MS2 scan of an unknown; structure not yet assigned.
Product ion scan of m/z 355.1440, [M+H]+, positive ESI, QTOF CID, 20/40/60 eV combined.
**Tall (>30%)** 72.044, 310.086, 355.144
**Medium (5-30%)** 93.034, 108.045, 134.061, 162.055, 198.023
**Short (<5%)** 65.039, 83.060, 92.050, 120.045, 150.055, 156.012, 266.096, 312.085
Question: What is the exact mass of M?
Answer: 354.1362
Question: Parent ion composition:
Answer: C15H23N4O4S+
Question: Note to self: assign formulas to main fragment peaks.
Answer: 310.086 C13H16N3O4S+; 198.023 C8H8NO3S+; 134.061 C8H8NO+; 120.045 C7H6NO+; 108.045 C6H6NO+; 92.050 C6H6N+; 72.044 C3H6NO+
Question: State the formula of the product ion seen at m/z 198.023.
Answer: C8H8NO3S+
Question: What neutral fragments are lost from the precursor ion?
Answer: C2H7N (dimethylamine or ethylamine) to 310.086
Question: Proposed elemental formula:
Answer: C15H22N4O4S
Question: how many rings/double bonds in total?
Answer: 7
Question: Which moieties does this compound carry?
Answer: amide; sulfonamide; urea; benzene ring; piperazine
Question: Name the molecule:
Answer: 4-(4-acetamidobenzenesulfonyl)-N,N-dimethylpiperazine-1-carboxamide
Question: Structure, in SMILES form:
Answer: c1(S(=O)(=O)N2CCN(C(=O)N(C)C)CC2)ccc(NC(C)=O)cc1
